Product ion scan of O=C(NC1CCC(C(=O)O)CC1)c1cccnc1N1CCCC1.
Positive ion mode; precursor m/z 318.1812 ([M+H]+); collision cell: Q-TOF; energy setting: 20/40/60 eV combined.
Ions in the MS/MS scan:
(78.0338, 0.030)
(106.0292, 0.020)
(128.0499, 0.032)
(130.0657, 0.122)
(131.0632, 0.035)
(147.0559, 0.041)
(155.0607, 0.027)
(156.0687, 0.148)
(157.0767, 0.461)
(175.0873, 1.000)
(318.1816, 0.330)
Collision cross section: 182.7
